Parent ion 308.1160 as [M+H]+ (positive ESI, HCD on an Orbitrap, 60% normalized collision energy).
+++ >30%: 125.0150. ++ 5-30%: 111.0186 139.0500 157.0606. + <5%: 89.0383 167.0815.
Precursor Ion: C15H19ClN3O2+
Fragments: 167.0815 C8H11N2O2+; 139.0500 C6H7N2O2+; 125.0150 C7H6Cl+
Formula: C15H18ClN3O2
Rdbe: 8
Smiles: CCOc1nn(CC)cc1C(=O)NCc1ccc(Cl)cc1
